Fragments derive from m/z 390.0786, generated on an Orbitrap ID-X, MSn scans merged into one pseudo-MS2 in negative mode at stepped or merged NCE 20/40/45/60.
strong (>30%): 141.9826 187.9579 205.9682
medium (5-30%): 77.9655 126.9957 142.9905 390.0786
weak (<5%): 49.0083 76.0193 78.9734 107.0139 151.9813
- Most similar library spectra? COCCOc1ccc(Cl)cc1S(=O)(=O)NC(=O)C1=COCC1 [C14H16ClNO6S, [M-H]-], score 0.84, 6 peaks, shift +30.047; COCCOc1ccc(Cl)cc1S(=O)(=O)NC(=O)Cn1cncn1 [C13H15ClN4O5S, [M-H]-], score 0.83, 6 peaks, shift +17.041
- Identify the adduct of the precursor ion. [M-H]-
- Empirical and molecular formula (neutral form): C16H22ClNO6S
- Rings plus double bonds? 6
- Proposed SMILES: COCC(C)Oc1ccc(Cl)cc1S(=O)(=O)NC(=O)C1CCCOC1
